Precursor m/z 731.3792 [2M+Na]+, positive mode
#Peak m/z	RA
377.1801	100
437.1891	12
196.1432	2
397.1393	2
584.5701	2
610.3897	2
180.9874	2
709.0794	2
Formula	C21H26N2O3
Instrument	Bruker timsTOF Pro 2
Collision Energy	60 eV
Ccs	266.9
